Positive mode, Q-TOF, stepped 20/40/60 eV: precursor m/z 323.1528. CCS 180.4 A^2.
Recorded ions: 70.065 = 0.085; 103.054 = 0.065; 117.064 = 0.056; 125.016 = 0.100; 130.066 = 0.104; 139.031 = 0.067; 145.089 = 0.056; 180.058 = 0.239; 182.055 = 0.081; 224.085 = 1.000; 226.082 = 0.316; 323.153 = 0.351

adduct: [M+H]+
formula: C17H23ClN2O2
smiles: CC(C(=O)N1CCCC1)N1CCOC(c2ccc(Cl)cc2)C1
